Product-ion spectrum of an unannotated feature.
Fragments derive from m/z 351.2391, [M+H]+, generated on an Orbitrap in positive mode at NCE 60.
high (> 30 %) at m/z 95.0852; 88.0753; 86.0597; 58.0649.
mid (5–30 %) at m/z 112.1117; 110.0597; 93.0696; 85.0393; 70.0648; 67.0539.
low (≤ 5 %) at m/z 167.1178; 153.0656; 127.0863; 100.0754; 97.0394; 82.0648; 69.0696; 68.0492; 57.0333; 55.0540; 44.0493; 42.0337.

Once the [M+H]+ adduct is accounted for, M = 351.2391 - 1.0073 = 350.2318 Da.
Only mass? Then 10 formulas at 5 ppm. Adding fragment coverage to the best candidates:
C18H30N4O3 +0.1 ppm, 100%
C11H30N10OS -1.9 ppm, 100%
C12H31N8O2P +3.0 ppm, 100%
C11H27FN10O2 +4.5 ppm, 100%
Result: C18H30N4O3 (+0.1 ppm, RDBE 6). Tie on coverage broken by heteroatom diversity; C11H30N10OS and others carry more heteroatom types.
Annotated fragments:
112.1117 C7H14N+, loss of C11H17N3O3
95.0852 C7H11+, loss of C11H20N4O3
88.0753 C4H10NO+, loss of C14H21N3O2
86.0597 C4H8NO+, loss of C14H23N3O2
70.0648 C4H8N+, loss of C14H23N3O3
67.0539 C5H7+, loss of C13H24N4O3
58.0649 C3H8N+, loss of C15H23N3O3
Here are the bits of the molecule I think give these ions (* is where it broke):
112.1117 *NCC1(*)CCCCC1
95.0852 *CC1(*)CCCCC1
88.0753 *N1CCOCC1
86.0597 *N1CCOCC1
Result: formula C18H30N4O3, SMILES CCc1onc(C)c1NC(=O)NCC1(N2CCOCC2)CCCCC1
